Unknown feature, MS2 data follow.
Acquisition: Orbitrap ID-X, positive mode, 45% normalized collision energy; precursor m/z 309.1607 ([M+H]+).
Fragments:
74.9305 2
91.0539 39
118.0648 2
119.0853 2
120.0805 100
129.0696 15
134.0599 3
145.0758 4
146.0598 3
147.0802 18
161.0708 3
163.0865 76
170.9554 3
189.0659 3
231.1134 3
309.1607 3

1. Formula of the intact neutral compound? C19H20N2O2
2. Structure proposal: O=C(CCCc1ccccc1)Nc1ccc2c(c1)C(=O)NCC2
